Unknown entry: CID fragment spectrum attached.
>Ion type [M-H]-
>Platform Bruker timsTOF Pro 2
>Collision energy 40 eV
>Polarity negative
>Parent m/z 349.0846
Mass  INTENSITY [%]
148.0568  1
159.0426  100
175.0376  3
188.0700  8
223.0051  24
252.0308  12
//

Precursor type [M-H]-; M(neutral) = 349.0846 + 1.0073 = 350.0919 Da.
Formula: C14H17F3N2O3S, +1.9 ppm, RDBE 6 (one of 116 candidates at 10 ppm).
Given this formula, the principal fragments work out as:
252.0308 C9H9F3NO2S-, loss of C5H7NO
223.0051 C8H6F3O2S-, loss of C6H10N2O
159.0426 C8H6F3-, loss of C6H10N2O3S
Solution: N-cyclopropyl-2-[N-methyl-4-methyl-3-(trifluoromethyl)benzenesulfonamido]acetamide (C14H17F3N2O3S), SMILES Cc1ccc(S(=O)(=O)N(C)CC(=O)NC2CC2)cc1C(F)(F)F.
